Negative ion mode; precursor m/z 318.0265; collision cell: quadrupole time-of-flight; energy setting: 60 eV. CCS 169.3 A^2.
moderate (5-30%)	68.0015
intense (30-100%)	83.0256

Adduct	[M-H]-
Neutral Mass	319.0335
Candidate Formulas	C12H9ClF3N3O2 (+0.7 ppm), C9H18ClNO5S2 (+7.2 ppm), C10H8ClF6N3 (+8.4 ppm); 75 CHNOPSFCl formulas within 10 ppm
Formula	C12H9ClF3N3O2
Groups	amide; benzene ring; trifluoromethyl; aryl chloride
Smiles	o1nc(CNC(=O)c2cc(Cl)cc(C(F)(F)F)c2)nc1C
Name	3-chloro-N-[(5-methyl-1,2,4-oxadiazol-3-yl)methyl]-5-(trifluoromethyl)benzamide
